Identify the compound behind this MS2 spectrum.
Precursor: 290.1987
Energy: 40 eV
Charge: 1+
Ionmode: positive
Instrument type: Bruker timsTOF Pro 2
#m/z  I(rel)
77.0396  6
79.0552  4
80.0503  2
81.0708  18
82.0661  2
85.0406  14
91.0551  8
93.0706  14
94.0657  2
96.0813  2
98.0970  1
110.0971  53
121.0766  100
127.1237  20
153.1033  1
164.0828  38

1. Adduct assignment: [M+H]+
2. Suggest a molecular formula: C15H23N5O
3. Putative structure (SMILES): C1C(N)C2(CCC2)CN1C(=O)NCCc1cnc(C)cn1
